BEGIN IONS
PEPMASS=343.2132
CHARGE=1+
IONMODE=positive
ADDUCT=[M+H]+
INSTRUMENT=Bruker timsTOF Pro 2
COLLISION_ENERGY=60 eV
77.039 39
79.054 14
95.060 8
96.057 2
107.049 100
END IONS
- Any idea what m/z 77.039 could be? C6H5+
- Which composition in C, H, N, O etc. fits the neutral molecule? C19H26N4O2
- How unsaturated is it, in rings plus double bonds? 9
- Structural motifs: lactam, secondary amine, benzene ring, pyrazole
- Tentative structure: CC(C)Oc1cccc(CNC2CCC(=O)NC2c2ccnn2C)c1
